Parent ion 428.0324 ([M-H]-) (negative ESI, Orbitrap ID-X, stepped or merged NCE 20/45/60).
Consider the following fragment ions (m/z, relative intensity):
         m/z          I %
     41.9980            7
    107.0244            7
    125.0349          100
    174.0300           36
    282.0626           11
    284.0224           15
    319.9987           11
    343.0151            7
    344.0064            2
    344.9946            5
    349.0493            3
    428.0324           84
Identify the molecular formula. C19H13Cl2N5O3. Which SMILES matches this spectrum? Cc1cc(=O)nc(-n2nc(-c3ccco3)cc2NC(=O)c2ccc(Cl)cc2Cl)[nH]1.
